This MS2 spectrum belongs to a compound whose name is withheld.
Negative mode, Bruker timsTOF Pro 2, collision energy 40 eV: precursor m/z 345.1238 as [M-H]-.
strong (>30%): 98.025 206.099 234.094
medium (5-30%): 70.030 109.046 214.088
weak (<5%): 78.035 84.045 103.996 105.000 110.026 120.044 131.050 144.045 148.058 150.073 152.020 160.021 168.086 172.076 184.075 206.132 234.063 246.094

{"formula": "C16H18F4N2O2", "groups": "amide, lactam, benzene ring, trifluoromethyl, aryl fluoride", "smiles": "O=C(NCCCc1cccc(F)c1)C1CC(=O)N(CC(F)(F)F)C1"}
